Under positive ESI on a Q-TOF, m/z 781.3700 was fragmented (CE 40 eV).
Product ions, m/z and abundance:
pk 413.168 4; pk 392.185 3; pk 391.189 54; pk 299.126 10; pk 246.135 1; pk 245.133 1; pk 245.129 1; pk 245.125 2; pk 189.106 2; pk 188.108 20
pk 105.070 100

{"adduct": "[2M+H]+", "neutral_mass": "390.1804", "precursor_ion": "C42H45N12O4+", "fragments": "391.189 C21H23N6O2+; 188.108 C12H14NO+; 105.070 C8H9+", "formula": "C21H22N6O2", "rdbe": "14", "groups": "amide, lactam, benzene ring", "smiles": "Cc1ccc(CN2C(=O)CCC2C(=O)NCc2nnnn2-c2ccccc2)cc1"}
